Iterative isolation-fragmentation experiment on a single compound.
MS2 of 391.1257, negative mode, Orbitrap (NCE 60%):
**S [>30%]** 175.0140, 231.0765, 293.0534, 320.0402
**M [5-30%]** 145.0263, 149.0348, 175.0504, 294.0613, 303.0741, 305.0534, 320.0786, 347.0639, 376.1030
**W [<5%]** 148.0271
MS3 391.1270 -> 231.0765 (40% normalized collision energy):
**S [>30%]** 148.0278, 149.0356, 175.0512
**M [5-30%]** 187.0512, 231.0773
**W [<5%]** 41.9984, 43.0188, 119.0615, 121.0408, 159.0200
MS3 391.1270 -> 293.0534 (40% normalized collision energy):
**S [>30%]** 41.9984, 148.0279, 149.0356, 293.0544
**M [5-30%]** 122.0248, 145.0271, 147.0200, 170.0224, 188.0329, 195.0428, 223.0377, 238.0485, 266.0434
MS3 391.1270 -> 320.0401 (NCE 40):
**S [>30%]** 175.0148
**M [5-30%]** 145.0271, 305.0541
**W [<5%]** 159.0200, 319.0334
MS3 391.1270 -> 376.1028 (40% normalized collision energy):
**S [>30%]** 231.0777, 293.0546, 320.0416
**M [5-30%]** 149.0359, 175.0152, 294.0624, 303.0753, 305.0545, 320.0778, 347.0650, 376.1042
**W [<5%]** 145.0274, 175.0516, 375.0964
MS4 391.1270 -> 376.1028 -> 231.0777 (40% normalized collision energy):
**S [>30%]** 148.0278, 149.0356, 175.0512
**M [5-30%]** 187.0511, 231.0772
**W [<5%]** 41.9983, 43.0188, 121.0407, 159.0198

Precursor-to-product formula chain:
C20H18F3N2O3- -(C8H7F3)-> C12H11N2O3-
C20H18F3N2O3- -(C3H11FO2)-> C17H7F2N2O-
C20H18F3N2O3- -(CH3)-> C19H15F3N2O3- -(C7H4F3)-> C12H11N2O3-
adduct	[M-H]-
formula	C20H19F3N2O3
smiles	COc1ccc(NC(=O)c2cccc(C(F)(F)F)c2)cc1N1CCCCC1=O
